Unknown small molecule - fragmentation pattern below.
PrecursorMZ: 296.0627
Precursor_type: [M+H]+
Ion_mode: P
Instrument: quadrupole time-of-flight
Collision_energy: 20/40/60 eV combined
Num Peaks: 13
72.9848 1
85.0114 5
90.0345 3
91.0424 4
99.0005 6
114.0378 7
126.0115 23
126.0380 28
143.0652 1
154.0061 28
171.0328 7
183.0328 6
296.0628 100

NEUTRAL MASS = 295.0546
PRECURSOR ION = C13H15ClN3OS+
FRAGMENTS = 183.0328 C8H8ClN2O+, 171.0328 C7H8ClN2O+, 154.0061 C7H5ClNO+, 126.0380 C6H8NS+, 114.0378 C5H8NS+
FORMULA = C13H14ClN3OS
SMILES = Cc1nc(C)c(CNC(=O)c2cncc(Cl)c2C)s1
NAME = 5-chloro-N-[(2,4-dimethyl-1,3-thiazol-5-yl)methyl]-4-methylpyridine-3-carboxamide
